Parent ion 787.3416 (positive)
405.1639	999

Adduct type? [2M+Na]+. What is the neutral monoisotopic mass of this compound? 382.1753. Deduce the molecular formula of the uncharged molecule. C19H22N6O3. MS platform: Bruker timsTOF Pro 2. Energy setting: stepped 20/40/60 eV. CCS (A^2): 270.0.
